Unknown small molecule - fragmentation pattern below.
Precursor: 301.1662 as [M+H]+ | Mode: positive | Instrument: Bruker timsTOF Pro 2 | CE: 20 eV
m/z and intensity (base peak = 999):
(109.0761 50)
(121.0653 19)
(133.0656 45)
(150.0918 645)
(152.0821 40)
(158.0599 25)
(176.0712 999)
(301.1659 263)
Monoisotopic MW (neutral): 300.1586
Assign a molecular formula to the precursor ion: C16H21N4O2+
Annotated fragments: 176.0712 C10H10NO2+; 150.0918 C9H12NO+; 109.0761 C6H9N2+
Peak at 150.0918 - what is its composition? C9H12NO+
Going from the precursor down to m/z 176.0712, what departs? C6H11N3
Identify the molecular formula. C16H20N4O2
What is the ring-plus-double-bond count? 9
Functional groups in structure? phenol; urea; benzene ring; pyrazole
Any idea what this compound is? 7-hydroxy-N-[2-(1-methyl-1H-pyrazol-4-yl)ethyl]-1,2,3,4-tetrahydroisoquinoline-2-carboxamide
Can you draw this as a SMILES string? Cn1cc(CCNC(=O)N2CCc3ccc(O)cc3C2)cn1
